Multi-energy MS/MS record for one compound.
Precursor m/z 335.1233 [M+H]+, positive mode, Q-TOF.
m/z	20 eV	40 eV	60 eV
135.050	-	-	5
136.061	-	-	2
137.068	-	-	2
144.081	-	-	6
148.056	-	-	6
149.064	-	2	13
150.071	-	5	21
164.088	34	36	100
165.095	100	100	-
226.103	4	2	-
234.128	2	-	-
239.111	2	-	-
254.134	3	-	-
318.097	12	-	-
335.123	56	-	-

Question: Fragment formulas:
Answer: 318.097 C17H17FNO2S+; 164.088 C10H11FN+; 150.071 C9H9FN+
Question: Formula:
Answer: C17H19FN2O2S
Question: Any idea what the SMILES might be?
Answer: Cc1cc(F)c2c(c1)CCCN2Cc1ccccc1S(N)(=O)=O
